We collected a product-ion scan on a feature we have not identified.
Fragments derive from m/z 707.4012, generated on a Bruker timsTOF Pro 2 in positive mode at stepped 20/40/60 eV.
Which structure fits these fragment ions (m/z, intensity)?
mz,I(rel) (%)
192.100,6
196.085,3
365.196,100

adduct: [2M+Na]+
precursor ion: C38H52N8NaO4+
fragments: 192.100 C9H15NNaO2+
formula: C19H26N4O2
rdbe: 9
smiles: CN(C(=O)CCCNC(=O)C(C)(C)C)c1cc(-c2ccccc2)[nH]n1
